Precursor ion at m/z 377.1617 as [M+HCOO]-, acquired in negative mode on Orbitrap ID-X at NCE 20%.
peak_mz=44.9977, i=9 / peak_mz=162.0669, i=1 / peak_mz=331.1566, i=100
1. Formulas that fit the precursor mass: C20H20N4O (-0.6 ppm), C12H22ClFN8 (-1.5 ppm), C10H26F2N6S2 (+2.0 ppm), C13H17FN10 (+4.0 ppm); 23 CHNOPSFCl formulas within 5 ppm
2. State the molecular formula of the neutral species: C20H20N4O
3. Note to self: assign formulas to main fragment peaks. 331.1566 C20H19N4O-
4. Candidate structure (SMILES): O=C(NC1CCc2nc[nH]c2C1)c1cc(C2CC2)nc2ccccc12
